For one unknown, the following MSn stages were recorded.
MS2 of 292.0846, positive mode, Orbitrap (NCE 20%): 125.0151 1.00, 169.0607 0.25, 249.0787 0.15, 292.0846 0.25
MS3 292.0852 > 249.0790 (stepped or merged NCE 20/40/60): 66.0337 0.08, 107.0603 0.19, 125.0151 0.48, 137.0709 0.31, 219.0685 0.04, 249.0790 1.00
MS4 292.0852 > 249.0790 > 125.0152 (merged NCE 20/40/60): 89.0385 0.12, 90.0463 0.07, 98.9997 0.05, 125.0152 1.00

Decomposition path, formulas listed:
C14H15ClN3O2+ -(CHNO)-> C13H14ClN2O+ -(C6H8N2O)-> C7H6Cl+
Note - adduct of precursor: [M+H]+. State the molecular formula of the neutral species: C14H14ClN3O2. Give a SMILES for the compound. c1(CNC(=O)c2cn3c(n2)COCC3)ccc(Cl)cc1.
